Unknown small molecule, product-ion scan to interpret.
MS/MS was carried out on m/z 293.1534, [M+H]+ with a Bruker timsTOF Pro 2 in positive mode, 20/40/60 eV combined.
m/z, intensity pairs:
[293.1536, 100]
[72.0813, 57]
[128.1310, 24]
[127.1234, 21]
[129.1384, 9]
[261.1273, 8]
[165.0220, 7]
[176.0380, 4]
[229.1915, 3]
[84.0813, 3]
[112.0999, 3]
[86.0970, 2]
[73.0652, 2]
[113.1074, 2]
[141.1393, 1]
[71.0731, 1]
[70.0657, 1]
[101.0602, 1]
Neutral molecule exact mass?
292.1457
Peak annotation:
261.1273 C11H21N2O3S+, 176.0380 C6H10NO3S+, 165.0220 C5H9O4S+, 129.1384 C7H17N2+, 128.1310 C7H16N2+, 127.1234 C7H15N2+, 84.0813 C5H10N+, 72.0813 C4H10N+
Provide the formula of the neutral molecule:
C12H24N2O4S
Propose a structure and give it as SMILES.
COC(=O)C(C)CS(=O)(=O)N1CCN(C)C(C)C1C
